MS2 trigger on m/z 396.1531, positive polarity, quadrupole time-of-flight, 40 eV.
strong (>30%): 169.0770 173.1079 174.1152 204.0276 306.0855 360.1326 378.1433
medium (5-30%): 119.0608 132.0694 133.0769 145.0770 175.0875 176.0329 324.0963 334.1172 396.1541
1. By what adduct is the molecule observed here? [M+H]+
2. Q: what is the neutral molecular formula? C19H20F3N3O3
3. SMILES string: O=C(Nc1ccccc1N1CCC(O)CC1)c1ccnc(OCC(F)(F)F)c1
